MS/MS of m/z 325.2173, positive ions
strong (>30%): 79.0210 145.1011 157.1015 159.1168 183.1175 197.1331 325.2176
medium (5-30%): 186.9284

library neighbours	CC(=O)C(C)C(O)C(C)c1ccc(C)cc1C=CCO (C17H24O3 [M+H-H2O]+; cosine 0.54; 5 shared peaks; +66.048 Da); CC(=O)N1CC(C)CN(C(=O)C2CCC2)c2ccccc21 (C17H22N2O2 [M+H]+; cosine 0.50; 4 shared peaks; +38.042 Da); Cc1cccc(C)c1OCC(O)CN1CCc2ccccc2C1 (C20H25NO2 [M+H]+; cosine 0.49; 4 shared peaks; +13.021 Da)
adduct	[M+H-2H2O]+
formula	C22H32O4
precursor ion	C22H29O2+
fragments	197.1331 C15H17+; 183.1175 C14H15+; 159.1168 C12H15+; 157.1015 C12H13+; 145.1011 C11H13+
class	Lipids and lipid-like molecules > Fatty Acyls > Eicosanoids
groups	carboxylic acid, alcohol, alkyne
name	Iloprost
smiles	C(=CC(O)C(C)CC#CC)C1C(O)CC2CC(=CCCCC(=O)O)CC21
instrument	Orbitrap ID-X
collision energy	NCE 20
